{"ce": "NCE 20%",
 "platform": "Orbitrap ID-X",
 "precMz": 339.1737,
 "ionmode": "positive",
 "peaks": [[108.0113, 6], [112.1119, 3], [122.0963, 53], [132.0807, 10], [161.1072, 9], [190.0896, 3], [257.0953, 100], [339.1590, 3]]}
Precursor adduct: [M+H]+. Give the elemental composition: C17H26N2O3S. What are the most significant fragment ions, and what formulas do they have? 257.0953 C11H17N2O3S+; 161.1072 C10H13N2+; 132.0807 C9H10N+; 122.0963 C8H12N+; 108.0113 C2H6NO2S+. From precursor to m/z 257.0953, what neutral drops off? C6H10. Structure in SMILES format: Cc1ccc(C)c(NC(=O)CN(C2CCCCC2)S(C)(=O)=O)c1.
